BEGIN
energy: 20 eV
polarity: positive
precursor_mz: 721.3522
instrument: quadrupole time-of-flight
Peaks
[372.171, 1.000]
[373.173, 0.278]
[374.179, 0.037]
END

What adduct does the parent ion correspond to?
[2M+Na]+
Neutral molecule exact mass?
349.1802
Which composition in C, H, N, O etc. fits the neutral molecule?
C18H24FN3O3
